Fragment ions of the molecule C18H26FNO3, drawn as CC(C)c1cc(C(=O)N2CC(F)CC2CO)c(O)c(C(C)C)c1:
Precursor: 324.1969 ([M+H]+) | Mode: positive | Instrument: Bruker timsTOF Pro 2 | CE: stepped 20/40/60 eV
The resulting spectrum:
#mass | I | Ion
91.0552 | 3 | C4H8FO+
102.0724 | 7 | C5H9FN+
107.0499 | 3 | 
120.0829 | 10 | C5H11FNO+
205.1238 | 100 | 
324.1979 | 5 | C18H27FNO3+
